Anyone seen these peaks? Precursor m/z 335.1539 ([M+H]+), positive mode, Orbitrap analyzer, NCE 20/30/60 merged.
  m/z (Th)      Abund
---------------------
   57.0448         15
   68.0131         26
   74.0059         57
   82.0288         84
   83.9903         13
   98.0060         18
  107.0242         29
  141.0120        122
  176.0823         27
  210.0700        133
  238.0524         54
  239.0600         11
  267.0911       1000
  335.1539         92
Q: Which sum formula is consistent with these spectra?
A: C16H22N4O2S
Q: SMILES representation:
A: CCCc1nc(SC2CCCC2)c2c(=O)n(C)c(=O)n(C)c2n1
Q: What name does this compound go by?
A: 5-(cyclopentylthio)-1,3-dimethyl-7-propylpyrimido[4,5-d]pyrimidine-2,4(1H,3H)-dione
